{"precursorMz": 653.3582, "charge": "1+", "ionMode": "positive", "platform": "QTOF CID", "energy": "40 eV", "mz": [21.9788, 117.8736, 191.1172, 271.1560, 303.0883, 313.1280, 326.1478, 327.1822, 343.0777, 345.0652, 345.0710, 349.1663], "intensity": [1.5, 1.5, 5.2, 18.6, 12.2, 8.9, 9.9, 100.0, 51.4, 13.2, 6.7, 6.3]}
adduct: [2M+H]+
formula: C18H22N4O2
fragments: 327.1822 C18H23N4O2+; 271.1560 C15H19N4O+; 191.1172 C11H15N2O+
rdbe: 10
smiles: CCn1cc(CC(=O)N2CC(C)C(=O)N(C)c3ccccc32)cn1
